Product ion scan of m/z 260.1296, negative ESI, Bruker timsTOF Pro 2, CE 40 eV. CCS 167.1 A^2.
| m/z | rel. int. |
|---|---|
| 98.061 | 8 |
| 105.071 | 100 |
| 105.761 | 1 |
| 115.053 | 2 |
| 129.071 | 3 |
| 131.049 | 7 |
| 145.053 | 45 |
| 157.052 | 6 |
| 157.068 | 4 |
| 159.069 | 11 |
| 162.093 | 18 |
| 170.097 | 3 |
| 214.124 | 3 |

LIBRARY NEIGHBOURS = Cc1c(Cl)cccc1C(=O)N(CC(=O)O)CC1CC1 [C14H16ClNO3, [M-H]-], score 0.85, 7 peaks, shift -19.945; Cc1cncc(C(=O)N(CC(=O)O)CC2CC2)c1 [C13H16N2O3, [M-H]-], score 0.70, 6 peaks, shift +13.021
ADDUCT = [M-H]-
NEUTRAL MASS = 261.1365
FORMULA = C15H19NO3
FRAGMENTS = 162.093 C10H12NO-; 145.053 C9H7NO-; 105.071 C8H9-
SMILES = Cc1cccc(C(=O)N(CC(=O)O)CC2CC2)c1C
